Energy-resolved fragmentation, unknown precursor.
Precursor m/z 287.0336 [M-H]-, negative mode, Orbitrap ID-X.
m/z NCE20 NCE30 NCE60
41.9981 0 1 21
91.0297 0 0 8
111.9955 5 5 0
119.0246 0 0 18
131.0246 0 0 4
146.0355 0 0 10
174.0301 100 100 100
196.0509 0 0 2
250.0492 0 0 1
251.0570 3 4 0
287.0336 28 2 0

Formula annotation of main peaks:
174.0301 C8H4N3O2-; 146.0355 C7H4N3O-; 119.0246 C6H3N2O-; 41.9981 CNO-
So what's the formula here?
C13H9ClN4O2
Inferred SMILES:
O=C(Nc1ccc2[nH]c(=O)[nH]c2c1)c1ccncc1Cl
